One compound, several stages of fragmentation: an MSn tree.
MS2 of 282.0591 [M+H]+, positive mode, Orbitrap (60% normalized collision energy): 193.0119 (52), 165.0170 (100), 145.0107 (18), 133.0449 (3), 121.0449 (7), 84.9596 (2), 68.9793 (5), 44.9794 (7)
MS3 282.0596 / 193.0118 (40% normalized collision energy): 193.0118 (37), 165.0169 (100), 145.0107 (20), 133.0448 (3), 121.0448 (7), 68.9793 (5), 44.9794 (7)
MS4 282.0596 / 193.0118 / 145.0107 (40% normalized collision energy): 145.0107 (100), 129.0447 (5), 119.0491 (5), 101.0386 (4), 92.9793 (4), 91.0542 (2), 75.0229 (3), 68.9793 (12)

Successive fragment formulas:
C13H13FNO3S+, minus C3H7NO2 gives C10H6FOS+, minus CHFO gives C9H5S+
Formula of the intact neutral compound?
C13H12FNO3S
Annotation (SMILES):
Cc1c(C(=O)NC(C)C(=O)O)sc2ccc(F)cc12
